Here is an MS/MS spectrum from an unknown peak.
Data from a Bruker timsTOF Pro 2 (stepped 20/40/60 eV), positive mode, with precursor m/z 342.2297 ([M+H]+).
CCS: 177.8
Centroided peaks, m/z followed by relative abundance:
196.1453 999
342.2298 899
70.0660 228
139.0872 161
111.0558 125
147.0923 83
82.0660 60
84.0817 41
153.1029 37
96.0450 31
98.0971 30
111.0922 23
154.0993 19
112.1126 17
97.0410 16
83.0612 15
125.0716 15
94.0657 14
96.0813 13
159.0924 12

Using [M+H]+, the arithmetic 342.2297 - 1.0073 gives 341.2224 Da for M.
How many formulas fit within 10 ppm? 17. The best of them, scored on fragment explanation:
C16H28FN5O2 -0.8 ppm, 82%
C17H32N3O2P -2.3 ppm, 81%
C19H27N5O +2.5 ppm, 80%
C16H31N5OS -7.4 ppm, 80%
Equal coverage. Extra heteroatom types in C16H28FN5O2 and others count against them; C19H27N5O stands (+2.5 ppm, RDBE 9).
Assigned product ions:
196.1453 C10H18N3O+, loss of C9H10N2
147.0923 C9H11N2+, loss of C10H17N3O
139.0872 C7H11N2O+, loss of C12H17N3
111.0558 C5H7N2O+, loss of C14H21N3
84.0817 C5H10N+, loss of C14H18N4O; tetrahydropyridinium (piperidine type)
82.0660 C5H8N+, loss of C14H20N4O
70.0660 C4H8N+, loss of C15H20N4O
Product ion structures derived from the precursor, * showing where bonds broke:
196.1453 *CN1CCC2C(C1)NC(=O)N2C(C)C
147.0923 *Cc1nc2ccccc2n1C
Structure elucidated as n1(C)c(CCN2CCC3C(C2)NC(=O)N3C(C)C)nc2ccccc21; its formula is C19H27N5O.
